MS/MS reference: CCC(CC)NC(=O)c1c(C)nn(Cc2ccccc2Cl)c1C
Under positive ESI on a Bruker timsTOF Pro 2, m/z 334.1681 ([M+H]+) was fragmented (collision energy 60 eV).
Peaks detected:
# m/z | Rel. Int.
89.0393 | 146
99.0002 | 86
125.0157 | 999
